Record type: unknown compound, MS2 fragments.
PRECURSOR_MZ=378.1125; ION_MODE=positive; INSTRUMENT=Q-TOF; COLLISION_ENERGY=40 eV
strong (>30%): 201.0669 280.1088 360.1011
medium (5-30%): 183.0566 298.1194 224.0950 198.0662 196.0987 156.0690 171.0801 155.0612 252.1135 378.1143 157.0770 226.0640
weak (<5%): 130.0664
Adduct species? [M+H]+
Interpreted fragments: 360.1011 C17H18N3O4S+; 298.1194 C16H16N3O3+; 280.1088 C16H14N3O2+; 201.0669 C11H9N2O2+; 183.0566 C11H7N2O+
State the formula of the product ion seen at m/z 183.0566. C11H7N2O+
Which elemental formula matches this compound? C17H19N3O5S
Notes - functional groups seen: carboxylic acid; amide; benzene ring; pyrazole
Proposed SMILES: CS(=O)(=O)C1(C(=O)NCc2cccc(-n3ccc(C(=O)O)n3)c2)CCC1
Record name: 1-(3-{[(1-methanesulfonylcyclobutyl)formamido]methyl}phenyl)-1H-pyrazole-3-carboxylic acid
